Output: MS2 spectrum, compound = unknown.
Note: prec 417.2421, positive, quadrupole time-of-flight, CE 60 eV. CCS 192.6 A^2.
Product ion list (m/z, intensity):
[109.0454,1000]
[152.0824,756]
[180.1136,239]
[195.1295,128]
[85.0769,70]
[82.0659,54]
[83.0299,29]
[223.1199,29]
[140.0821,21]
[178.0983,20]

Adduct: [M+H]+
Write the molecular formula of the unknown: C21H29FN6O2
In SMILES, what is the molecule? O=C(NCCCn1nc2n(c1=O)CCCC2)N1CCN(Cc2ccccc2F)CC1
